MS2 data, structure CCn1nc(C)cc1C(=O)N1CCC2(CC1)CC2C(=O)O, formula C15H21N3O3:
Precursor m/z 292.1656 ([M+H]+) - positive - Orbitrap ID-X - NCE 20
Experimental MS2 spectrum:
105.0694 2
126.0657 2
137.0705 9
138.0657 2
246.1237 3
274.1550 3
292.1658 100
